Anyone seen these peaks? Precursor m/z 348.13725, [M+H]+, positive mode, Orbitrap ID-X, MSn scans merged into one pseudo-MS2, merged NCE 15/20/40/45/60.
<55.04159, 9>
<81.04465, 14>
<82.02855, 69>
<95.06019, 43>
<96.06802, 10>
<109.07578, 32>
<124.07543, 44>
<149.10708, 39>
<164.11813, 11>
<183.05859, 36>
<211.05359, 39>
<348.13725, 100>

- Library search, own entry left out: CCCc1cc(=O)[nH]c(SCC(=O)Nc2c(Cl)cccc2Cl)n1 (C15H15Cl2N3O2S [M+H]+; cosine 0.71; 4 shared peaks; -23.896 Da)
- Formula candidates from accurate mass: C14H25ClF3NOS (+0.7 ppm), C17H21N3O3S (-1.1 ppm), C14H19F2N3O5 (+2.0 ppm), C17H18F5NO (-2.5 ppm), C12H24F3N3OS2 (-3.8 ppm); 35 CHNOPSFCl formulas within 5 ppm
- Neutral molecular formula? C17H21N3O3S
- Annotate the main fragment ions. 211.05359 C9H11N2O2S+, 164.11813 C9H14N3+, 149.10708 C9H13N2+, 109.07578 C6H9N2+, 96.06802 C5H8N2+, 95.06019 C5H7N2+, 81.04465 C4H5N2+, 55.04159 C3H5N+
- Deduced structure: CC(=O)c1cccc(S(=O)(=O)N2CCCC(c3ccn(C)n3)C2)c1
